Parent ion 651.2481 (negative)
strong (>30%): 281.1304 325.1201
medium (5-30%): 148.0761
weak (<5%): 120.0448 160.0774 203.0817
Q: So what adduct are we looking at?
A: [2M-H]-
Q: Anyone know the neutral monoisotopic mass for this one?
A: 326.1267
Q: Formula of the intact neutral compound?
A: C18H18N2O4
Q: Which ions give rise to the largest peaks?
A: 325.1201 C18H17N2O4-; 281.1304 C17H17N2O2-; 148.0761 C9H10NO-
Q: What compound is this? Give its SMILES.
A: CNC(=O)c1cccc(CCNC(=O)c2ccc(C(=O)O)cc2)c1
Q: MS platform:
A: Bruker timsTOF Pro 2
Q: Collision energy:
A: 40 eV
Q: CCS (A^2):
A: 247.5
